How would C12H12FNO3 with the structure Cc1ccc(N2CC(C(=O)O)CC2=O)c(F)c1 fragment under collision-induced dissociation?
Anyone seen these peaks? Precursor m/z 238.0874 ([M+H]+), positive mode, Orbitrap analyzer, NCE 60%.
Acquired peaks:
mz 65.0383 intens 5
mz 91.0538 intens 53
mz 109.0445 intens 6
mz 109.0644 intens 7
mz 110.0523 intens 4
mz 111.0601 intens 2
mz 116.0491 intens 4
mz 118.0648 intens 4
mz 124.0553 intens 4
mz 136.0554 intens 7
mz 138.0710 intens 100
mz 149.0632 intens 2
